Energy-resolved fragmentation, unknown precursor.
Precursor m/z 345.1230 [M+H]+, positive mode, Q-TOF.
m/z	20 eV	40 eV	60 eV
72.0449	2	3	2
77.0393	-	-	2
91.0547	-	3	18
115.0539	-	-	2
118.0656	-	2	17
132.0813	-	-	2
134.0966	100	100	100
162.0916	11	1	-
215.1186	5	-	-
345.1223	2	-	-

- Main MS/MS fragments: 162.0916 C10H12NO+; 134.0966 C9H12N+; 118.0656 C8H8N+; 91.0547 C7H7+
- Elemental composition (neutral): C16H17ClN6O
- SMILES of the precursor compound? c1ccccc1C(C(=O)N(C)C)n1cc(Cn2cc(Cl)cn2)nn1
